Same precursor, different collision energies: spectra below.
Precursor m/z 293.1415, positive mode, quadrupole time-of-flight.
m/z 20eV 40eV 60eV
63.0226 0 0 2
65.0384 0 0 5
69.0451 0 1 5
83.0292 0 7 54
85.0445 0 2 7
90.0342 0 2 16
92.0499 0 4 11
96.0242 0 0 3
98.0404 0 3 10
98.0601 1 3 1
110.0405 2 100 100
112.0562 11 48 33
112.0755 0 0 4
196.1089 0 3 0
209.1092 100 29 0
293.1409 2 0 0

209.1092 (C11H14FN2O+) dominates at low energy and 110.0405 (C6H5FN+) at high energy.
Q: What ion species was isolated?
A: [M+H]+
Q: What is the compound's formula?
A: C14H17FN4O2
Q: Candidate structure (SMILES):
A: Cc1noc(C2C(C)OCCN2Cc2cncc(F)c2)n1
